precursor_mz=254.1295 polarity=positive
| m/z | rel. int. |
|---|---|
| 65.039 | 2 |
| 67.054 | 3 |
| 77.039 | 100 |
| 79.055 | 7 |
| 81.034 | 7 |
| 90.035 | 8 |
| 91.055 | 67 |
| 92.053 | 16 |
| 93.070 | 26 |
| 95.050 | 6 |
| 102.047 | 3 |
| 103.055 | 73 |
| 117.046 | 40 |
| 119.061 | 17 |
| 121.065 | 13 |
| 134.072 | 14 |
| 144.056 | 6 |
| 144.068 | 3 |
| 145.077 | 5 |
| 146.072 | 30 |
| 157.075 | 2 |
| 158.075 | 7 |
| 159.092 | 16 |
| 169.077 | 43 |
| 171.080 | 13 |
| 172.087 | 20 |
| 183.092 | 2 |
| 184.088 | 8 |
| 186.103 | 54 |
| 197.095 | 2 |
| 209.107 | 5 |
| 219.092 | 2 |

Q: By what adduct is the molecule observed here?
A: [M+H]+
Q: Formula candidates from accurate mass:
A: C15H15N3O (+2.8 ppm), C9H17F2N3O3 (-6.2 ppm), C11H21ClFNO2 (-8.9 ppm); 11 CHNOPSFCl formulas within 10 ppm
Q: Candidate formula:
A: C15H15N3O
Q: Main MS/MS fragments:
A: 186.103 C11H12N3+, 169.077 C11H9N2+, 103.055 C8H7+, 91.055 C7H7+, 77.039 C6H5+
Q: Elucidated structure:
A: Cc1ccc(C#N)c(N2CCCC2c2ccco2)n1
Q: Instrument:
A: Bruker timsTOF Pro 2
Q: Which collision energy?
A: 40 eV
Q: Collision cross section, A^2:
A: 154.7
